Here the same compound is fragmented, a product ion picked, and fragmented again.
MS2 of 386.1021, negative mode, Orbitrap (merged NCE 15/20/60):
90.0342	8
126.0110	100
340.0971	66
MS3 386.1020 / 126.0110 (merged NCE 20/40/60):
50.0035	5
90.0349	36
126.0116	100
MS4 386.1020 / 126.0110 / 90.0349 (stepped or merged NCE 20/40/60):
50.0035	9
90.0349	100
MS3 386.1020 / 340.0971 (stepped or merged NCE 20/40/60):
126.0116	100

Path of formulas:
C18H17ClN5O3-, minus C12H12N4O3 gives C6H5ClN-, minus ClH gives C6H4N-
C18H17ClN5O3-, minus CH2O2 gives C17H15ClN5O-
adduct	[M+HCOO]-
formula	C17H16ClN5O
smiles	c1(NC(=O)NCc2cc(-c3ccccn3)nn2C)ccccc1Cl
